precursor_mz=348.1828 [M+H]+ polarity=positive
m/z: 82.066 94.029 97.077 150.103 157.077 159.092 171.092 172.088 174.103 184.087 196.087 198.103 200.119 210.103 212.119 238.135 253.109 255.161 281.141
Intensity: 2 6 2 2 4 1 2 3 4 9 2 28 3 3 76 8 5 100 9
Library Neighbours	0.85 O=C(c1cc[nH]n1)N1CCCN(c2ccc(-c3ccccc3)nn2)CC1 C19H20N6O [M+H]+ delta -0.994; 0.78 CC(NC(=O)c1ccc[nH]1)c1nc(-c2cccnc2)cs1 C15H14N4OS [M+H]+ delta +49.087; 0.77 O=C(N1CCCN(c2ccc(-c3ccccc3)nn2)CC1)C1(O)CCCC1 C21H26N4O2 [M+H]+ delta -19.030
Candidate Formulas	C13H27F2NO7 (-0.1 ppm), C20H21N5O (+2.6 ppm), C16H26FNO6 (+3.2 ppm), C11H28Cl2FN7 (-3.5 ppm); 38 CHNOPSFCl formulas within 10 ppm
Formula	C20H21N5O
Precursor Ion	C20H22N5O+
Smiles	O=C(c1ccc[nH]1)N1CCCN(c2ccc(-c3ccccc3)nn2)CC1
Name	1-(6-phenylpyridazin-3-yl)-4-(1H-pyrrole-2-carbonyl)-1,4-diazepane
Instrument	Bruker timsTOF Pro 2
Collision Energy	40 eV
Ccs	180.3
